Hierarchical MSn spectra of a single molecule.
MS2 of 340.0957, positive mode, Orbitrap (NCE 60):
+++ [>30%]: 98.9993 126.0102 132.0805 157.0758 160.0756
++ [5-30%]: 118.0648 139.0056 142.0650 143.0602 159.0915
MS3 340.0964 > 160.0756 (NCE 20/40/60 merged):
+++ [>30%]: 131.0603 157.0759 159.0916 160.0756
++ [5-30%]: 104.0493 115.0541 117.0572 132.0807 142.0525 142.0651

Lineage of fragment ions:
C17H15ClN5O+ -(C7H5ClN4)-> C10H10NO+
- What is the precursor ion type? [M+H]+
- Which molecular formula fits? C17H14ClN5O
- Tentative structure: CC1Cc2ccccc2N1C(=O)c1nnn(-c2ccc(Cl)cc2)n1
